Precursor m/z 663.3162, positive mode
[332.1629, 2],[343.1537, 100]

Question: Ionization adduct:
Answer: [2M+H]+
Question: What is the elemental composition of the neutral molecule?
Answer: C17H21N3O4
Question: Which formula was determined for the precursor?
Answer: C34H43N6O8+
Question: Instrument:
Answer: Bruker timsTOF Pro 2
Question: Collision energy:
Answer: 60 eV
Question: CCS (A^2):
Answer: 242.7
